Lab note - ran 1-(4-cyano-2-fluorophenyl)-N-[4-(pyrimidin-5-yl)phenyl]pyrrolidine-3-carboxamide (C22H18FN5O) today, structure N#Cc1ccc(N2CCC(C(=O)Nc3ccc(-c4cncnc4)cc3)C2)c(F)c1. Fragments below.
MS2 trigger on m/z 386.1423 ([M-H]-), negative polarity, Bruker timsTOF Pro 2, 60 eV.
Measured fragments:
```
100.0193 | 45,
115.0303 | 91,
120.0255 | 45,
135.0365 | 182,
143.0253 | 32,
153.0459 | 66,
170.0731 | 1000,
183.0563 | 27
```
CCS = 202.3
